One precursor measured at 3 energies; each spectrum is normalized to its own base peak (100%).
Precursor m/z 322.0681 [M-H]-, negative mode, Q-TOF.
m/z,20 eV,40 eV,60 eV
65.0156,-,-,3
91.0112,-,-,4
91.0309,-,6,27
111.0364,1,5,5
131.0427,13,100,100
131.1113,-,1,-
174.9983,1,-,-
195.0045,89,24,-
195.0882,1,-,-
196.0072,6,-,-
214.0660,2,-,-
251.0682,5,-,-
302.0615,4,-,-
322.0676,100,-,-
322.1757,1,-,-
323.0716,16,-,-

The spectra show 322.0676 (C11H14F2N3O4S-) as the strongest signal at low energy, with 131.0427 (C5H5F2N2-) taking its place at high energy.
1. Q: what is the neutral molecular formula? C11H15F2N3O4S
2. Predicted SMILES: O=C(O)C1CCCCN1S(=O)(=O)c1cnn(CC(F)F)c1
